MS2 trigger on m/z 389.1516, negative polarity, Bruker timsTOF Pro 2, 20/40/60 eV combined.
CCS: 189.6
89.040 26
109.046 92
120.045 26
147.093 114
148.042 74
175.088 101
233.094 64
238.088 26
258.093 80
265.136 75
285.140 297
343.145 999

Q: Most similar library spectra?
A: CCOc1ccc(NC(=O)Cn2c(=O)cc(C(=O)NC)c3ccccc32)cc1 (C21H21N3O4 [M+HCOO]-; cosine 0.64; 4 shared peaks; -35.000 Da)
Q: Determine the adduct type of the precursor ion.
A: [M+HCOO]-
Q: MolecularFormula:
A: C19H21FN2O3
Q: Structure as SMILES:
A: CCNC(=O)COc1cccc(CNC(=O)c2cc(C)ccc2F)c1
Q: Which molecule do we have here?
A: N-({3-[(ethylcarbamoyl)methoxy]phenyl}methyl)-2-fluoro-5-methylbenzamide
